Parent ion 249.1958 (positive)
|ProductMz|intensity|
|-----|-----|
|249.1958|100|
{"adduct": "[M+H]+", "formula": "C15H24N2O", "instrument": "Orbitrap ID-X", "collision_energy": "20% (normalized)"}
